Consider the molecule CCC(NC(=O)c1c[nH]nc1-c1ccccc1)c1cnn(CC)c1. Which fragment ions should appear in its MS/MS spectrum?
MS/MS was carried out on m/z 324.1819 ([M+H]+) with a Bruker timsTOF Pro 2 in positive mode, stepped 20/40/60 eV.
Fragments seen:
- Big peaks, over 30%: 109.0766 137.1079
- Mid-size peaks, 5 to 30%: 81.0456 171.0558 324.1826
- Small peaks, up to 5%: 82.0659 116.0502 144.0449 188.0823
Collision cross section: 184.3
